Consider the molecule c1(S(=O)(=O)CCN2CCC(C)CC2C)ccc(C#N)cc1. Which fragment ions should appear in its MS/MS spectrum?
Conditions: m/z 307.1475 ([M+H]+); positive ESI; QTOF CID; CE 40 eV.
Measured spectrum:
strong (30-100%)	98.097 [C6H12N+], 126.128 [C8H16N+]
medium (5-30%)	84.081 [C5H10N+], 102.034 [C7H4N+], 140.144 [C9H18N+], 165.996 [C7H4NO2S+], 223.054 [C10H11N2O2S+], 307.147 [C16H23N2O2S+]
weak (0-5%)	69.070 [C5H9+], 83.085 [C6H11+], 112.112 [C7H14N+], 182.028 [C8H8NO2S+], 194.028 [C9H8NO2S+], 225.052, 237.069 [C11H13N2O2S+]
